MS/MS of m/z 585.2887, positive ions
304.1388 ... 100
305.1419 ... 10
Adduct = [2M+Na]+
Neutral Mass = 281.1488
Formula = C12H19N5O3
Fragments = 304.1388 C12H19N5NaO3+
Instrument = Bruker timsTOF Pro 2
Collision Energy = 20 eV
Ccs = 229.2
